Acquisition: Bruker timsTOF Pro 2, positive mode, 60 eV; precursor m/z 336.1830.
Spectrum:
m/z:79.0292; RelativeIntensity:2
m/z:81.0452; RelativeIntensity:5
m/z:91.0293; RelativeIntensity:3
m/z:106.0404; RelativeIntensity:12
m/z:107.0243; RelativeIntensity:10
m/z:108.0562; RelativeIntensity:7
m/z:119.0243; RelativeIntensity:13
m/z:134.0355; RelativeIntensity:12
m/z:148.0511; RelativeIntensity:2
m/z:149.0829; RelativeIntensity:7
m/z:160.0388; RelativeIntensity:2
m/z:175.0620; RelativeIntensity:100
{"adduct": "[M+H]+", "formula": "C19H21N5O", "smiles": "C(NC(=O)Nc1ccc2nc(C)nn2c1)C1(C)Cc2ccccc2C1"}
